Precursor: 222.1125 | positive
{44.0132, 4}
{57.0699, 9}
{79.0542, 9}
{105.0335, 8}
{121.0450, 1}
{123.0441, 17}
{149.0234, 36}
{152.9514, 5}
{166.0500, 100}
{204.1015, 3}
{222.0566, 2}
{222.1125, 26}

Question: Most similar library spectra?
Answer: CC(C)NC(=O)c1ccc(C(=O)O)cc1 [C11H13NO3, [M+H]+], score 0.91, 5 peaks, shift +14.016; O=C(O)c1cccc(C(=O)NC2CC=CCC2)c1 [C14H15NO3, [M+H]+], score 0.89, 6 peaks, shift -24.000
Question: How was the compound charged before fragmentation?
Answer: [M+H]+
Question: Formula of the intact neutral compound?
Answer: C12H15NO3
Question: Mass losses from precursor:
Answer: C4H8 (butene) to 166.0500
Question: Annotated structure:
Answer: CC(C)(C)NC(=O)c1ccc(C(=O)O)cc1
Question: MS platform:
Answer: Orbitrap ID-X
Question: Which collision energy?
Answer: NCE 30%
